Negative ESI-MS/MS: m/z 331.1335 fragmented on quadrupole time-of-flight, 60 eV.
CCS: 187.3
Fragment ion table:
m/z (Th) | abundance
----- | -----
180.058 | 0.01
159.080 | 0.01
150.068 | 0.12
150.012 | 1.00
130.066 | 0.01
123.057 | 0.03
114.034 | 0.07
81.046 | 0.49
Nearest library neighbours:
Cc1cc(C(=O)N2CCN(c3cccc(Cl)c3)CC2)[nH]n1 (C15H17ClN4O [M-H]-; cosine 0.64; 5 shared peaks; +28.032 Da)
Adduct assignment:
[M-H]-
So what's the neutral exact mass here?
332.1404
Neutral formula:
C17H21ClN4O
Assign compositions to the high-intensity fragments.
150.068 C7H8N3O-, 150.012 C8H5ClN-, 114.034 C8H4N-, 81.046 C4H5N2-
Rings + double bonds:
9
Suggested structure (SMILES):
Cc1cc(C(=O)N2CCN(c3ccc(Cl)cc3)CC2(C)C)[nH]n1
Compound:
4-(4-chlorophenyl)-2,2-dimethyl-1-(3-methyl-1H-pyrazole-5-carbonyl)piperazine
